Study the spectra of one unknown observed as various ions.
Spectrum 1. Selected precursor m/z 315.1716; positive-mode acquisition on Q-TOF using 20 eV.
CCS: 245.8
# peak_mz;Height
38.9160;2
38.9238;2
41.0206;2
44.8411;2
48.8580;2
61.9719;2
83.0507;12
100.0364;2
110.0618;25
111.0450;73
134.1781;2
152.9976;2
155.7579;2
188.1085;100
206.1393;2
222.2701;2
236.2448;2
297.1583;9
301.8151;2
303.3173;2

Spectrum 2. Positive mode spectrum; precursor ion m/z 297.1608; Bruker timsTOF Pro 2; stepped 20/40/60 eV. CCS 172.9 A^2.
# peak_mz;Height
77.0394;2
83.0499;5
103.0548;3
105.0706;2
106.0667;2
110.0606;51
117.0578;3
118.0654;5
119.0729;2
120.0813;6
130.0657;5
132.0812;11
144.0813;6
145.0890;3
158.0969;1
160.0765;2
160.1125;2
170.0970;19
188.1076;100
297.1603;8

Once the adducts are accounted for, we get 314.1643 from 315.1716 as [M+H]+; 314.1641 from 297.1608 as [M+H-H2O]+.
Q: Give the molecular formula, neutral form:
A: C18H22N2O3
Q: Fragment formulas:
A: from the [M+H-H2O]+ precursor, 188.1076 C12H14NO+, 170.0970 C12H12N+, 144.0813 C10H10N+, 132.0812 C9H10N+, 110.0606 C6H8NO+
Q: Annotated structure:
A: c1(N2CCCC2=O)cccc(C(C)NCc2ccc(CO)o2)c1
